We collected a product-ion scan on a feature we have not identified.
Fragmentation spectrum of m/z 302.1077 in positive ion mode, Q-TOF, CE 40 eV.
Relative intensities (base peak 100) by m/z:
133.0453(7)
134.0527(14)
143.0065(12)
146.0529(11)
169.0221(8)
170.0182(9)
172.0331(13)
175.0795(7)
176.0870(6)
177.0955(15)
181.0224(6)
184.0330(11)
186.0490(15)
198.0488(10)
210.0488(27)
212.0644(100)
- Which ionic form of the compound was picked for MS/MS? [M+H]+
- Assign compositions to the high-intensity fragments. 212.0644 C11H12ClFN+, 210.0488 C11H10ClFN+, 177.0955 C11H12FN+
- m/z 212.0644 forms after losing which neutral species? C2H6N2O2
- Candidate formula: C13H17ClFN3O2
- Moieties: tertiary amine, urea, benzene ring, pyrrolidine, aryl fluoride, aryl chloride
- Name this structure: 1-[2-(4-chloro-3-fluorophenyl)-1-methylpyrrolidin-3-yl]-3-methoxyurea
- Structural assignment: CONC(=O)NC1CCN(C)C1c1ccc(Cl)c(F)c1
